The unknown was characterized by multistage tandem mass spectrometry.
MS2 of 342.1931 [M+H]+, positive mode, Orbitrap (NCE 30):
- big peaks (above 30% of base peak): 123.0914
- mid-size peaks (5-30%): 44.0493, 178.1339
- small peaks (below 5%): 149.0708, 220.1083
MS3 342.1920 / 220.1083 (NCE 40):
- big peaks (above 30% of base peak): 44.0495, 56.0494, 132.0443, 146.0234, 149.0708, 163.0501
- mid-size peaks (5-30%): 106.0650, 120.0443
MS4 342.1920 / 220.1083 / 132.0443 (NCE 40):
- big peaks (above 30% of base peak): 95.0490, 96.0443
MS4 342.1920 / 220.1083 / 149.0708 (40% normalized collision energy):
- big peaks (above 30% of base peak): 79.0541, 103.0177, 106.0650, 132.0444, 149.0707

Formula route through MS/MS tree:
C18H24N5O2+, minus C7H10N2 gives C11H14N3O2+, minus C3H8N2O gives C8H6NO+
C18H24N5O2+, minus C7H10N2 gives C11H14N3O2+, minus C3H5NO gives C8H9N2O+
formula	C18H23N5O2
smiles	CCn1cnc2c1CCN(C(C)C(=O)Nc1ccc(C(N)=O)cc1)C2
